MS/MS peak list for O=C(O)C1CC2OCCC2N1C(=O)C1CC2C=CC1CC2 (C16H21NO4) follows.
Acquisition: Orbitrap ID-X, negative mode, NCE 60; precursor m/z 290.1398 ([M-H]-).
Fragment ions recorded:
>30%: 156.066 [C7H10NO3-]
5-30%: 41.998 [CNO-]	83.050 [C5H7O-]	110.061 [C6H8NO-]	118.066 [C8H8N-]	136.076 [C8H10NO-]	150.092 [C9H12NO-]	216.139 [C14H18NO-]
